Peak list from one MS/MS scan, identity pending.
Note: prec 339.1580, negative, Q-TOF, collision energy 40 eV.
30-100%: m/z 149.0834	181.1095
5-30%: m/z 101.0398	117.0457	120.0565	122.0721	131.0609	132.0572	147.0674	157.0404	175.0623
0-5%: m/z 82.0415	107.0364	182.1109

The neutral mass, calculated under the [M-H]- assumption, is 339.1580 + 1.0073 = 340.1653 Da.
Elemental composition C17H20N6O2 (+1.5 ppm, RDBE 11), picked from 49 formulas within 10 ppm.
Proposed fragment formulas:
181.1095 C8H13N4O-, loss of C9H6N2O
157.0404 C9H5N2O-, loss of C8H14N4O
149.0834 C7H9N4-, loss of C10H10N2O2
122.0721 C6H8N3-, loss of C11H11N3O2
117.0457 C7H5N2-, loss of C10H14N4O2
Hit: 2-(2H-indazol-2-yl)-1-[(2S,4R)-4-methoxy-2-(3-methyl-1H-1,2,4-triazol-5-yl)pyrrolidin-1-yl]ethan-1-one, C17H20N6O2, c1cccc2cn(CC(=O)N3CC(OC)CC3c3nc(C)n[nH]3)nc12
